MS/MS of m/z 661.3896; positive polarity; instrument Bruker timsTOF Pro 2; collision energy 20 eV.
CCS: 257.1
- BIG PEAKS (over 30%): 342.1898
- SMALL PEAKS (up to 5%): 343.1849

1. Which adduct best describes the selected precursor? [2M+Na]+
2. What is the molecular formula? C16H25N5O2
